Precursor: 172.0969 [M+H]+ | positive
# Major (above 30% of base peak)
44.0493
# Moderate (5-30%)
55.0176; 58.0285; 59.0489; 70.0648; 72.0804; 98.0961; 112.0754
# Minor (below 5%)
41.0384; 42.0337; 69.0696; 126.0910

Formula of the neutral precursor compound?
C8H13NO3
Assigned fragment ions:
112.0754 C6H10NO+; 98.0961 C6H12N+; 72.0804 C4H10N+; 70.0648 C4H8N+; 59.0489 C3H7O+; 58.0285 C2H4NO+; 55.0176 C3H3O+; 44.0493 C2H6N+
From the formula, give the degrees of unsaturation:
3
Q: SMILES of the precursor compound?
CN1CC(C)(C(=O)O)CCC1=O
Instrument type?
Orbitrap ID-X
Energy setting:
NCE 60
